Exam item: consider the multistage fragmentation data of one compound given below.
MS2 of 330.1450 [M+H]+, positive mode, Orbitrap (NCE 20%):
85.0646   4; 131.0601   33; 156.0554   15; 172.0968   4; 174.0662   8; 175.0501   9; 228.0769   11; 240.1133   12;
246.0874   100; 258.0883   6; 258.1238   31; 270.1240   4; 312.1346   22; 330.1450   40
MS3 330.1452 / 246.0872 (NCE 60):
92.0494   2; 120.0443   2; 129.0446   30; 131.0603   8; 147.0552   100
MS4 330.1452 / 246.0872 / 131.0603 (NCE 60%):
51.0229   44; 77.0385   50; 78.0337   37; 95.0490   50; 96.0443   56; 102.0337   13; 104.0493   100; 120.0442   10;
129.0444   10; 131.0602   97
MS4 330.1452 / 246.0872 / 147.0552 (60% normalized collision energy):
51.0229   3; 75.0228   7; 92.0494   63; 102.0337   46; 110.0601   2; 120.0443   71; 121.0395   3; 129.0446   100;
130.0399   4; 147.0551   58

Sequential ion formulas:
C17H20N3O4+, minus C5H8O gives C12H12N3O3+, minus C4H5NO3 gives C8H7N2+
1. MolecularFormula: C17H19N3O4
2. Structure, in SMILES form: OC(=O)CCN(C(=O)c1nccc2cccnc12)C1CCOCC1
